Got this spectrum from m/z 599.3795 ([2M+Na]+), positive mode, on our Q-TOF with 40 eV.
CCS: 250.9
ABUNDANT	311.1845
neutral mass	288.1950
formula	C16H24N4O
precursor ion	C32H48N8NaO2+
